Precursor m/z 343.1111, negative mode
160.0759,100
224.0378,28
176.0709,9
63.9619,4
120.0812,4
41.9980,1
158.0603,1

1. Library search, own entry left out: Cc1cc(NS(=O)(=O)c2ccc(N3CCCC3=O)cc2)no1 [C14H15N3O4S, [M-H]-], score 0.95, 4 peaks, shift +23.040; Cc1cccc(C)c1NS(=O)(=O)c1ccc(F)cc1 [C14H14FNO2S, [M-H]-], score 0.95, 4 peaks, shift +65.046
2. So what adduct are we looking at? [M-H]-
3. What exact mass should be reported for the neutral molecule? 344.1195
4. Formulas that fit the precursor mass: C19H13FN6 (-0.6 ppm), C18H20N2O3S (-3.2 ppm), C14H16N8OS (+4.6 ppm), C8H16ClF3N10 (-4.7 ppm); 39 CHNOPSFCl formulas within 5 ppm
5. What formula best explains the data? C18H20N2O3S
6. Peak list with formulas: 224.0378 C10H10NO3S-; 160.0759 C10H10NO-; 120.0812 C8H10N-; 63.9619 O2S-
7. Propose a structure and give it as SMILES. Cc1cccc(C)c1NS(=O)(=O)c1ccc(C2CNC(=O)C2)cc1
8. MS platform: Orbitrap ID-X
9. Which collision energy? 60% (normalized)
